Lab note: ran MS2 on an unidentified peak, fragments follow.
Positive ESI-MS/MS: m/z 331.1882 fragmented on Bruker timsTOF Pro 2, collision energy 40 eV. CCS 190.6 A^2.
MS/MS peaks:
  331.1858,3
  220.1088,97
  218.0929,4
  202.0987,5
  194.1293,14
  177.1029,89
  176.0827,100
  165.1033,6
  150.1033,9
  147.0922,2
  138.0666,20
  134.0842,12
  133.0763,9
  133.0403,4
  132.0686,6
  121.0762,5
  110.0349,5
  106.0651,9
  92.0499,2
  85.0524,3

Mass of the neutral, [M+H]+ basis: 331.1882 - 1.0073 = 330.1809 Da
Of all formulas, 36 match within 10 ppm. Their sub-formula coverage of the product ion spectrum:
C8H24ClFN10O +0.6 ppm, 82%
C16H22N6O2 +1.5 ppm, 100%
C13H26ClF3N4 +3.4 ppm, 59%
C11H23ClN10 +4.1 ppm, 74%
C8H27ClN10S -6.1 ppm, 58%
Fragments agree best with C16H22N6O2, which has 9 rings plus double bonds and a +1.5 ppm error.
Fragment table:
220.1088 C11H14N3O2+, loss of C5H9N3
194.1293 C10H16N3O+, loss of C6H7N3O
177.1029 C10H13N2O+, loss of C6H10N4O
176.0827 C9H10N3O+, loss of C7H13N3O
150.1033 C8H12N3+, loss of C8H11N3O2
138.0666 C6H8N3O+, loss of C10H15N3O
134.0842 C8H10N2+, loss of C8H13N4O2
The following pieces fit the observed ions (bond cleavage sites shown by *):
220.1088 *C(=O)NCc1ccc(N2CCOCC2)nc1
194.1293 *NCc1ccc(N2CCOCC2)nc1
177.1029 *Cc1ccc(N2CCOCC2)nc1
138.0666 *C(=O)Nc1cnn(CC)c1
The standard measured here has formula C16H22N6O2 and structure CCn1cc(NC(=O)NCc2ccc(N3CCOCC3)nc2)cn1.
Similar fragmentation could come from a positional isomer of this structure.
